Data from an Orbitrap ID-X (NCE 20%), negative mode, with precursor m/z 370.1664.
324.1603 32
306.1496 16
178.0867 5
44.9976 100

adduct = [M+HCOO]-
neutral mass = 325.1678
formula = C20H23NO3
fragments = 324.1603 C20H22NO3-, 306.1496 C20H20NO2-, 178.0867 C10H12NO2-
smiles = CC(C)Oc1ccc(C(=O)NCC2(O)Cc3ccccc3C2)cc1
